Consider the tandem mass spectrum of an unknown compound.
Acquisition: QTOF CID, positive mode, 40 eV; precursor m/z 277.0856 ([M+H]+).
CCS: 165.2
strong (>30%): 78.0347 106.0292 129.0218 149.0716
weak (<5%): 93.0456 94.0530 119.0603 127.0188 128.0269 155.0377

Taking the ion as [M+H]+, the neutral mass is 277.0856 - 1.0073 = 276.0783 Da.
Taking C13H13ClN4O from the 42 candidates at 10 ppm (+1.9 ppm error, RDBE 9).
Diagnostic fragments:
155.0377 C7H8ClN2+, loss of C6H6N2O
149.0716 C8H9N2O+, loss of C5H5ClN2
129.0218 C5H6ClN2+, loss of C8H8N2O
106.0292 C6H4NO+, loss of C7H10ClN3
78.0347 C5H4N+, loss of C8H10ClN3O
Cleaved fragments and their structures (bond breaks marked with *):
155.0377 *CCNc1ccncc1Cl
149.0716 *CCNC(=O)c1cccnc1
129.0218 *Nc1ccncc1Cl
106.0292 *C(=O)c1cccnc1
What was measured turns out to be O=C(NCCNc1ccncc1Cl)c1cccnc1, i.e. C13H13ClN4O.
Some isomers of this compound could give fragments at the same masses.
